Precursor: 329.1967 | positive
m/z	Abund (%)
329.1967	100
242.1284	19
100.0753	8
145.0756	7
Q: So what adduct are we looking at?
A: [M+H]+
Q: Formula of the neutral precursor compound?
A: C18H24N4O2
Q: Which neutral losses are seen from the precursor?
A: C4H9NO (morpholine) to 242.1284
Q: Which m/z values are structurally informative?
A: 100.0753 = methylene-morpholinium
Q: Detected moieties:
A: amide, tertiary amine, benzene ring, morpholine, pyrrolidine, imidazole
Q: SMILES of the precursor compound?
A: O=C(Cn1c(CN2CCOCC2)nc2ccccc21)N1CCCC1
Q: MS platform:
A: Orbitrap ID-X
Q: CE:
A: 20% (normalized)
